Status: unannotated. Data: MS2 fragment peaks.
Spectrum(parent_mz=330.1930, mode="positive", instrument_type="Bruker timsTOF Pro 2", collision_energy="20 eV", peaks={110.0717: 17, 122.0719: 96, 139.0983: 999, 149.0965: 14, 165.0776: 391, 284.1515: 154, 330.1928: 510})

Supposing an [M+H]+ ion, M works out to 330.1930 - 1.0073 = 329.1857 Da.
Formula: C17H23N5O2, +1.7 ppm, RDBE 9 (one of 26 candidates at 10 ppm).
Fragment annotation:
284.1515 C15H18N5O+, loss of ethanol (C2H6O)
165.0776 C7H9N4O+, loss of C10H15NO
139.0983 C6H11N4+, loss of C11H13NO2
122.0719 C6H8N3+, loss of C11H16N2O2
Which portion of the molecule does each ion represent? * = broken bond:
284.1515 *Cc1ccc(CNC(=O)NCc2nnc3n2CCC3)cc1
165.0776 *C(=O)NCc1nnc2n1CCC2
139.0983 *NCc1nnc2n1CCC2
122.0719 *Cc1nnc2n1CCC2
Final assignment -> 1-{[4-(ethoxymethyl)phenyl]methyl}-3-({5H,6H,7H-pyrrolo[2,1-c][1,2,4]triazol-3-yl}methyl)urea, C17H23N5O2, C(=O)(NCc1ccc(COCC)cc1)NCc1nnc2n1CCC2
